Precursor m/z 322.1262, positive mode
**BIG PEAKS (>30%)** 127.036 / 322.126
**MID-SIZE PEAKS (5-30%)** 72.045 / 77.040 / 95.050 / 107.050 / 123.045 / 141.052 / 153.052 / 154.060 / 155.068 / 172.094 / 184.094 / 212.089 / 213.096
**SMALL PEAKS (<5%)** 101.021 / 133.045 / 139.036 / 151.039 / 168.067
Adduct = [M+H]+
Neutral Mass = 321.1176
Candidate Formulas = C17H17F2NO3 (+4.0 ppm), C10H20FN7S2 (-5.1 ppm), C11H18F2N5O2P (+7.2 ppm); 46 CHNOPSFCl formulas within 10 ppm
Formula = C17H17F2NO3
Fragments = 155.068 C9H9F2+; 154.060 C9H8F2+; 127.036 C7H5F2+
Groups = amide; phenol; benzene ring; aryl fluoride
Name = N-[2-(2,4-difluorophenyl)propyl]-2-(2-hydroxyphenoxy)acetamide
Smiles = CC(CNC(=O)COc1ccccc1O)c1ccc(F)cc1F
Instrument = Bruker timsTOF Pro 2
Collision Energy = stepped 20/40/60 eV
Ccs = 170.0
